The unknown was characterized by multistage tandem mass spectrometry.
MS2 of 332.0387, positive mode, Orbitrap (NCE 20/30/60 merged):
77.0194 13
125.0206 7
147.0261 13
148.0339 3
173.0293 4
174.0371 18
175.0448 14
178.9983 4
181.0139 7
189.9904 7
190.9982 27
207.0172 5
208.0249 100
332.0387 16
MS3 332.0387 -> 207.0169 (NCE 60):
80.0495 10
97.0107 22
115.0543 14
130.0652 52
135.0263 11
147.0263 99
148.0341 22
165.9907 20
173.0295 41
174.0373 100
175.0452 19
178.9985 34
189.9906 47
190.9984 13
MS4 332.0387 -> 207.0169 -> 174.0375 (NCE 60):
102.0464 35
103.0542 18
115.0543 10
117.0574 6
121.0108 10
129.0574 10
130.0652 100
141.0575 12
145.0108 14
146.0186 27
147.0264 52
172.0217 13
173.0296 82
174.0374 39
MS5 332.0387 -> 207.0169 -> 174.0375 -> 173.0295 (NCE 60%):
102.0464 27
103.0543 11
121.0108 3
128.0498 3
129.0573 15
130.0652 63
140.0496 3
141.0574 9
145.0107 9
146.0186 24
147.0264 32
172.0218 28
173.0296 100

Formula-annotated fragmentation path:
C14H13F3NOS2+ -(C4H4F3O)-> C10H9NS2+ -(HS)-> C10H8NS+ -(H)-> C10H7NS+
{"adduct": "[M+H-H2O]+", "formula": "C14H14F3NO2S2", "smiles": "O=C(CCC(F)(F)F)NCC(O)c1ccc(-c2ccsc2)s1"}
